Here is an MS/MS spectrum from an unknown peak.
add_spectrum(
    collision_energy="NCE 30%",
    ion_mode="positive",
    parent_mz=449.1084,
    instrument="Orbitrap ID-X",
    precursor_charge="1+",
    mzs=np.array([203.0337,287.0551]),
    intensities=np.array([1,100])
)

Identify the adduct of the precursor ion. [M]+. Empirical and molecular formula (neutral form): C21H21O11+. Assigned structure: OCC1OC(Oc2cc3c(O)cc(O)cc3[o+]c2-c2ccc(O)c(O)c2)C(O)C(O)C1O.
